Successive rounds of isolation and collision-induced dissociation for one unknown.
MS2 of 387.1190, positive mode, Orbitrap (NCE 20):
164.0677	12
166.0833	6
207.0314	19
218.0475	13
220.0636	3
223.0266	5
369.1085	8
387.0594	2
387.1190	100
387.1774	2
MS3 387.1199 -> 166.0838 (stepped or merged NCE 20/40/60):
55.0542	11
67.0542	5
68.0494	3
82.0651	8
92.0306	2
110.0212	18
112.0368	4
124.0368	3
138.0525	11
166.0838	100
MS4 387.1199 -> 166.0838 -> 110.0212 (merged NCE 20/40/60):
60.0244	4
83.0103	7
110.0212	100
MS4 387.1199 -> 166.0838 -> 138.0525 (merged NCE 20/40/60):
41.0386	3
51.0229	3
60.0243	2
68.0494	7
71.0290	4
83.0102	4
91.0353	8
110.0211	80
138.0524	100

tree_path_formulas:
C17H19ClF3N4O+ -(C10H8ClN3O)-> C7H11F3N+ -(C4H8)-> C3H3F3N+
C17H19ClF3N4O+ -(C10H8ClN3O)-> C7H11F3N+ -(C2H4)-> C5H7F3N+
ADDUCT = [M+H]+
FORMULA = C17H18ClF3N4O
SMILES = O=C(NCC1CCN(CC(F)(F)F)C1)c1cc(-c2ccccc2Cl)n[nH]1
